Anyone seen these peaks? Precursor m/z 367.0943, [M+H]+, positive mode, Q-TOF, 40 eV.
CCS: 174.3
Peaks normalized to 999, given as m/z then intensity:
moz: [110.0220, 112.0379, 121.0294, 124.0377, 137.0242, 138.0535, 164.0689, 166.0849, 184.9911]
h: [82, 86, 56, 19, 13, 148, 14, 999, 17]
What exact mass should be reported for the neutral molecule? 366.0861. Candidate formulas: C9H21ClF2N6OS2 (-1.3 ppm), C14H17F3N2O4S (+2.5 ppm), C13H23N2O4PS2 (+9.1 ppm); 151 CHNOPSFCl formulas within 10 ppm. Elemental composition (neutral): C14H17F3N2O4S. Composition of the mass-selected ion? C14H18F3N2O4S+. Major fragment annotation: 166.0849 C7H11F3N+, 138.0535 C5H7F3N+, 112.0379 C3H5F3N+. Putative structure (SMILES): O=S(=O)(NC1CCN(CC(F)(F)F)CC1)c1ccc2c(c1)OCO2. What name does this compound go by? N-[1-(2,2,2-trifluoroethyl)piperidin-4-yl]-1,3-dioxaindane-5-sulfonamide.
